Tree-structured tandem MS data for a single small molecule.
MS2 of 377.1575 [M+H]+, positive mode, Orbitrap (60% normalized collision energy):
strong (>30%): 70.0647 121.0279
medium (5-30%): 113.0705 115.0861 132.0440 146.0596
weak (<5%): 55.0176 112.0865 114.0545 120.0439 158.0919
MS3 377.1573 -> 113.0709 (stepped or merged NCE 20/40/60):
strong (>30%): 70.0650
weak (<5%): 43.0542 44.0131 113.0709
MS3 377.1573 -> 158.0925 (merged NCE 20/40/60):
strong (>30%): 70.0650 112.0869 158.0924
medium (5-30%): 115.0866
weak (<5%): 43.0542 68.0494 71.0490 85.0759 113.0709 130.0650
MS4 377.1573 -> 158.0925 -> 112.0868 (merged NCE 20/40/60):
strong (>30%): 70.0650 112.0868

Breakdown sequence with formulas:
C16H21N6O5+ -(C11H12N4O4)-> C5H9N2O+
C16H21N6O5+ -(C10H9N3O3)-> C6H12N3O2+ -(CH2O2)-> C5H10N3+
FORMULA: C16H20N6O5
SMILES: NC(=O)NCCCC(NC(=O)CCn1nnc2ccccc2c1=O)C(=O)O
